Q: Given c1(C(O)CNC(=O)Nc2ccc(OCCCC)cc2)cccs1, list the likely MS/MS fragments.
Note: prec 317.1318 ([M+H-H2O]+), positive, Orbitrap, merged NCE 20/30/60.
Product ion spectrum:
65.0382 3 C5H5+
93.0569 18 C6H7N+
97.0102 15 C5H5S+
99.0258 27 C5H7S+
108.0439 4 C6H6NO+
126.0367 100 C6H8NS+
317.1312 5 C17H21N2O2S+
